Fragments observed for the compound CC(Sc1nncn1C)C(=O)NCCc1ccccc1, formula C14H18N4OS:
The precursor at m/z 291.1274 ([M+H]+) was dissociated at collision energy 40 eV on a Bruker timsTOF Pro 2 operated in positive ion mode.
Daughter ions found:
Abundant (above 30% of base peak) at m/z 105.070, 142.044.
Less abundant (5-30%) at m/z 84.056, 91.054, 103.055, 116.028, 131.086, 148.112, 170.039.
Low abundance (below 5%) at m/z 69.045, 77.039, 79.054.
Ion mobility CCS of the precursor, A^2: 166.0
